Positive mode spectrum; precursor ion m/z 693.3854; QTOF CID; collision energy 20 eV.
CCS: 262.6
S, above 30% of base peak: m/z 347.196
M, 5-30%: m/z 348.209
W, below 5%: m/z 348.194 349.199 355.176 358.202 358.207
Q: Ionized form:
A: [2M+H]+
Q: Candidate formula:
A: C19H26N2O4
Q: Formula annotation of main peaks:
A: 347.196 C19H27N2O4+
Q: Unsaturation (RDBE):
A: 8
